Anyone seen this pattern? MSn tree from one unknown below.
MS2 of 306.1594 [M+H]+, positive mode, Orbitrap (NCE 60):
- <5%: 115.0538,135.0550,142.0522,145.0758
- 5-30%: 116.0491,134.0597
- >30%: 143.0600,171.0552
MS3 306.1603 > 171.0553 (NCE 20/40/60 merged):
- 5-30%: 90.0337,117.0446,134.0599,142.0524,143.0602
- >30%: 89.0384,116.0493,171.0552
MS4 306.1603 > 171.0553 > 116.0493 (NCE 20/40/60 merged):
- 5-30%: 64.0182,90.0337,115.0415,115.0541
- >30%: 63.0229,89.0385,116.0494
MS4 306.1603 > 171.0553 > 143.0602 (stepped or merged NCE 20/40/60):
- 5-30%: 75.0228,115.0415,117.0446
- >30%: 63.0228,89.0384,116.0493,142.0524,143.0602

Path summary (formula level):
C19H20N3O+ -(C9H13N)-> C10H7N2O+ -(C2HNO)-> C8H6N+
C19H20N3O+ -(C9H13N)-> C10H7N2O+ -(CO)-> C9H7N2+
Formula: C19H19N3O
Smiles: CCc1cccc(C)c1NC(=O)c1ccc(-n2cccn2)cc1
Name: N-(2-ethyl-6-methylphenyl)-4-pyrazol-1-ylbenzamide
